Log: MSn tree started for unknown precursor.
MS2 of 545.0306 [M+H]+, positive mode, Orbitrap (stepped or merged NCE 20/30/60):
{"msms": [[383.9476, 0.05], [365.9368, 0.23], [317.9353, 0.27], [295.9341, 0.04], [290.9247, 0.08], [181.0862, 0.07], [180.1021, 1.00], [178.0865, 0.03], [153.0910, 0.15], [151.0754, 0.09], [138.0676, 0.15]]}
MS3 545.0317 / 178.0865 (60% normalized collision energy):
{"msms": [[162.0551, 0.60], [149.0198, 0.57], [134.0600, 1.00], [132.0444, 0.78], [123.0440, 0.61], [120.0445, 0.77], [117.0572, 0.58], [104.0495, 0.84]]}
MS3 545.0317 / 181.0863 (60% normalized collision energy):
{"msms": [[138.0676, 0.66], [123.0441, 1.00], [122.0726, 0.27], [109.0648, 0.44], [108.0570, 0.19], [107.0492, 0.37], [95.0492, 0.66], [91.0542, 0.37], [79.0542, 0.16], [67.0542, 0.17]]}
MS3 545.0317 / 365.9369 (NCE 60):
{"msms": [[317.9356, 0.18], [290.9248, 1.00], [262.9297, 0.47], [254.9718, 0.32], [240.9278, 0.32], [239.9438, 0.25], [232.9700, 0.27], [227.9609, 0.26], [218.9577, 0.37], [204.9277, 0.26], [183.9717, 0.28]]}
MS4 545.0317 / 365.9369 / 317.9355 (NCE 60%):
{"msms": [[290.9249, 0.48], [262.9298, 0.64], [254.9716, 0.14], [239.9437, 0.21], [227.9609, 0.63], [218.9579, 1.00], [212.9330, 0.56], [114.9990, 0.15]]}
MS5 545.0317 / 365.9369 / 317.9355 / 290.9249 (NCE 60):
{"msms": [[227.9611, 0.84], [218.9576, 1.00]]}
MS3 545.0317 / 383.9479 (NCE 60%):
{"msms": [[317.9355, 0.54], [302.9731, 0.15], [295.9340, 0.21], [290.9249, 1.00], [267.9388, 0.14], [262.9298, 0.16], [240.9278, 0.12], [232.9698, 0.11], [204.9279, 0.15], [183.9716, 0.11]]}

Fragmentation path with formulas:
C23H18Cl2F3N2O4S+, minus C13H6Cl2F3NO2S gives C10H12NO2+
C23H18Cl2F3N2O4S+, minus C10H13NO2 gives C13H5Cl2F3NO2S+, minus CHFO gives C12H4Cl2F2NOS+, minus CHN gives C11H3Cl2F2OS+
Chemical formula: C23H17Cl2F3N2O4S. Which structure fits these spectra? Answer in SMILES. COc1cc2c(cc1OC)CN(C(=O)c1c(Sc3c(Cl)cccc3Cl)cc(C(F)(F)F)[nH]c1=O)C2.
